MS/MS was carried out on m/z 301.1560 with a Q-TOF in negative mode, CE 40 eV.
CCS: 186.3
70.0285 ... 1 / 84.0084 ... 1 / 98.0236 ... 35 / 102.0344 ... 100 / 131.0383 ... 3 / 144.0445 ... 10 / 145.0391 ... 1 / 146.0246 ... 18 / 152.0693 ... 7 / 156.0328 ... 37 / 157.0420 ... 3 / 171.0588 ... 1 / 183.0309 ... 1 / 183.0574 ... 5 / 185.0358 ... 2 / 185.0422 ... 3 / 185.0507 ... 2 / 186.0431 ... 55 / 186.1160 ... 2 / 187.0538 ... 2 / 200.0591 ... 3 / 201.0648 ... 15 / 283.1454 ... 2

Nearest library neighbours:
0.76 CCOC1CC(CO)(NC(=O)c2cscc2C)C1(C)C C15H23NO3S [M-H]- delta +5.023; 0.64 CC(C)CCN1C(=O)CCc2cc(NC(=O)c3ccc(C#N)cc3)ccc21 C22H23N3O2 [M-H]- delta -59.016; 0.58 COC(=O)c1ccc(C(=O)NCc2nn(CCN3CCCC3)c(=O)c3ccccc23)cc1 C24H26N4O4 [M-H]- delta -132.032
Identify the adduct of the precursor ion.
[M-H]-
Possible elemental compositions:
C17H22N2O3 (+0.8 ppm), C11H23N6O2P (+4.2 ppm), C12H22F4N2O2 (+5.1 ppm), C13H18N8O (+9.7 ppm); 21 CHNOPSFCl formulas within 10 ppm
Suggest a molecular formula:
C17H22N2O3
Which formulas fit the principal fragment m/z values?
186.0431 C10H6N2O2-; 156.0328 C9H4N2O-; 144.0445 C9H6NO-; 102.0344 C7H4N-; 98.0236 C4H4NO2-
Which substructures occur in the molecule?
amide, alcohol, nitrile, benzene ring
Annotation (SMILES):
N#Cc1cccc(C(=O)NC2(CO)CC(OCC)C2(C)C)c1
